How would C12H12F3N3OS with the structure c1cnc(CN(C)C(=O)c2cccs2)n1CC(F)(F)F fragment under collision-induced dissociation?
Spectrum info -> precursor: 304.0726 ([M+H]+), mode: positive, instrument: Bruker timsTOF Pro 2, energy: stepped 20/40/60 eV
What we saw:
strong (>30%): 110.9903 163.0485
medium (5-30%): 82.9953 304.0731
weak (<5%): 112.9870
